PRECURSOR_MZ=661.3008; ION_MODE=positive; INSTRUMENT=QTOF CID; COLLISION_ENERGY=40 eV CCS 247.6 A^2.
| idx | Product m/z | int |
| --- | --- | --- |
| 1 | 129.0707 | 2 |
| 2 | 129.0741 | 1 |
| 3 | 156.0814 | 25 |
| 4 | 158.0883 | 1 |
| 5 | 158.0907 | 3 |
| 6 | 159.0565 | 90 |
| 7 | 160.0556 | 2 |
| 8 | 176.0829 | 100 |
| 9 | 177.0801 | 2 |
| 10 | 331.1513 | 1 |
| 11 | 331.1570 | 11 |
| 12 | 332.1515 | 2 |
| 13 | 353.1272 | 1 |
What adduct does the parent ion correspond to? [2M+H]+. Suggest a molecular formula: C20H18N4O. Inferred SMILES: Cn1nc(C(=O)NC2(c3ccc(C#N)cc3)CCC2)c2ccccc21. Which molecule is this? N-[1-(4-cyanophenyl)cyclobutyl]-1-methyl-1H-indazole-3-carboxamide.
